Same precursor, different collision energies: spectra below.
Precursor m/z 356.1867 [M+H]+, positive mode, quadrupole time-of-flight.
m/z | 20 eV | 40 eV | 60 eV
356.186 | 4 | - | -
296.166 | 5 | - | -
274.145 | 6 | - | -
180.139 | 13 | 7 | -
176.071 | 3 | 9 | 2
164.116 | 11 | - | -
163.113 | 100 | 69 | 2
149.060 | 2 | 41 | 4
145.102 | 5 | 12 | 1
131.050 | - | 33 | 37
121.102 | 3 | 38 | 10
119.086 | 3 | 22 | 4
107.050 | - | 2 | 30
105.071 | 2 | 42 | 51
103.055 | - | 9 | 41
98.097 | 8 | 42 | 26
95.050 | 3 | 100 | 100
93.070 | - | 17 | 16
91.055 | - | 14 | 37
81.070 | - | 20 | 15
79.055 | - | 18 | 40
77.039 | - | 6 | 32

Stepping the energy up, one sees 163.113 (C11H15O+) lose its lead to 95.050 (C6H7O+).
Fragments	180.139 C11H18NO+, 163.113 C11H15O+, 149.060 C9H9O2+, 145.102 C11H13+, 131.050 C9H7O+, 121.102 C9H13+, 119.086 C9H11+, 107.050 C7H7O+
Formula	C21H25NO4
Smiles	Cc1ccc(C2CCCCCN2C(=O)CCc2ccc(C(=O)O)cc2)o1
